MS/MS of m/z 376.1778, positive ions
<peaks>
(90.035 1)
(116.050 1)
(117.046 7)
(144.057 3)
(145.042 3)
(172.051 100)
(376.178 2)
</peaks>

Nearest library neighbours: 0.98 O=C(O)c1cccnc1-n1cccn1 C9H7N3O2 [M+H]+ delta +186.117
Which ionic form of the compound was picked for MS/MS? [M+H]+
Neutral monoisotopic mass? 375.1695
Which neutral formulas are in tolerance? C10H26FN7O5S (+1.4 ppm), C21H21N5O2 (+2.7 ppm), C12H28Cl2FN7O (-3.0 ppm), C12H27ClFN5O5 (+5.5 ppm), C26H21N3 (-8.1 ppm); 72 CHNOPSFCl formulas within 10 ppm
Q: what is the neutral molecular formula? C21H21N5O2
Which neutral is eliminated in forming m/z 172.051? C12H16N2O
Structure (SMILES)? CN(C(=O)c1cccnc1-n1cccn1)C1CCN(Cc2ccccc2)C1=O
MS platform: Bruker timsTOF Pro 2
Which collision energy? 20/40/60 eV combined
CCS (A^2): 186.8
